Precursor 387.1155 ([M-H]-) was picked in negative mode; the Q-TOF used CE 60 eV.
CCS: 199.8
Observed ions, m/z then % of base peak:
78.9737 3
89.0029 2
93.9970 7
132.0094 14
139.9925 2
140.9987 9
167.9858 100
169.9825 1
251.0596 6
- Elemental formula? C17H25ClN2O4S
- Common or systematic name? N-[3-chloro-4-(2-methylpropoxy)phenyl]-1-methanesulfonylpiperidine-4-carboxamide
- Structural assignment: CC(C)COc1ccc(NC(=O)C2CCN(S(C)(=O)=O)CC2)cc1Cl
